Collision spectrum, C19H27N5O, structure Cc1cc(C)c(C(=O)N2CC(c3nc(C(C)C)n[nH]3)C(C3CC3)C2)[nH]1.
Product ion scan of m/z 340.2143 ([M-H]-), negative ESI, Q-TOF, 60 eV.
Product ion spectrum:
120.057	0.03
123.080	0.03
136.088	0.10
149.097	0.03
160.088	0.24
161.096	0.12
163.111	0.04
174.104	0.12
176.119	1.00
203.131	0.09
217.147	0.04
219.161	0.37
CCS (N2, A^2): 199.4
